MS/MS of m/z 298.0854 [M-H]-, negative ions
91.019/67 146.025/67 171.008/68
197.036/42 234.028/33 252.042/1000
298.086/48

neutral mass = 299.0924
formula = C14H18ClNO4
precursor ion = C14H17ClNO4-
neutral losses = C2H6O (ethanol) to 252.042
groups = amide, phenol, alcohol, benzene ring, aryl chloride
smiles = CCOC1CC(O)(CNC(=O)c2ccc(Cl)c(O)c2)C1
instrument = Bruker timsTOF Pro 2
collision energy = stepped 20/40/60 eV
ccs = 190.2
